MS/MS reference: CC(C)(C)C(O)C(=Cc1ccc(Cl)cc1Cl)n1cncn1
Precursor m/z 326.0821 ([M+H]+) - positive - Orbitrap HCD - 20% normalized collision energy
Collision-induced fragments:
[43.018, 3%], [70.040, 49%] [C2H4N3+], [326.082, 100%] [C15H18Cl2N3O+]
